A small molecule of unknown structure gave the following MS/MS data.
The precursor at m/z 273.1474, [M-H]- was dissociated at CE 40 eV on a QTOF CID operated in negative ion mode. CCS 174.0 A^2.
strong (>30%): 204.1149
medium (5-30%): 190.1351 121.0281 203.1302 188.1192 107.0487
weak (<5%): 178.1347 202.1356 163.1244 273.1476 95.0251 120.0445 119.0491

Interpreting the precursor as [M-H]- gives M = 273.1474 + 1.0073, i.e. 274.1547 Da.
The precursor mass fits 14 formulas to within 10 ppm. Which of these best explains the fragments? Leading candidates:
C13H18N6O +1.7 ppm, 100%
C10H19FN6O2 -2.5 ppm, 96%
C17H22O3 -8.1 ppm, 58%
Fragment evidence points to C13H18N6O; deviation +1.7 ppm, 8 rings plus double bonds.
Here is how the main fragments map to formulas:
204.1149 C11H14N3O-, loss of C2H3N3
190.1351 C11H16N3-, loss of C2HN3O
188.1192 C11H14N3-, loss of C2H3N3O
178.1347 C10H16N3-, loss of C3HN3O
For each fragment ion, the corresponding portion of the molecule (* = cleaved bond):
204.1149 *C(=O)Nc1cc(CC2CCCCC2)n[nH]1
178.1347 *Nc1cc(CC2CCCCC2)n[nH]1
The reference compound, O=C(Nc1cc(CC2CCCCC2)n[nH]1)c1c[nH]nn1, has the formula C13H18N6O.
